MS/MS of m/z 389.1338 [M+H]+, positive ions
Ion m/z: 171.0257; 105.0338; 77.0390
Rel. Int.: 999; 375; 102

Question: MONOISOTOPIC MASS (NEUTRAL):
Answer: 388.1268
Question: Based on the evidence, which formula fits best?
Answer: C17H22F2N2O4S
Question: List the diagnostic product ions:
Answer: 77.0390 = phenyl
Question: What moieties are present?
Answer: sulfone; tertiary amine; benzene ring; piperidine
Question: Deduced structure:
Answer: O=S1(=O)CCN(C2CCN(Cc3cccc4c3OC(F)(F)O4)CC2)CC1
Question: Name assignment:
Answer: 4-{1-[(2,2-difluoro-1,3-dioxaindan-4-yl)methyl]piperidin-4-yl}-1lambda6-thiomorpholine-1,1-dione
Question: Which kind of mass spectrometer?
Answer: Bruker timsTOF Pro 2
Question: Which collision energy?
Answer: 60 eV
Question: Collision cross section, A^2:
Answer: 182.8
